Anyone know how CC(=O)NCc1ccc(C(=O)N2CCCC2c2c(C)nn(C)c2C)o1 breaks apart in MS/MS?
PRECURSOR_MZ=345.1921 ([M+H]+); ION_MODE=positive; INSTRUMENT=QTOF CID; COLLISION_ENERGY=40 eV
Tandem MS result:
166.050   1.00 C8H8NO3+
96.044   0.19 C5H6NO+
163.124   0.11 C10H15N2+
176.071   0.09 C10H10NO2+
189.103   0.07 C11H13N2O+
124.039   0.07 C6H6NO2+
97.029   0.05 C5H5O2+
164.071   0.05 C9H10NO2+
147.092   0.05 C9H11N2+
123.092   0.04 C7H11N2+
148.076   0.04 C9H10NO+
81.033   0.03 C5H5O+
109.028   0.03 C6H5O2+
138.055   0.03 C7H8NO2+
149.107   0.03 C9H13N2+
78.034   0.03 C5H4N+
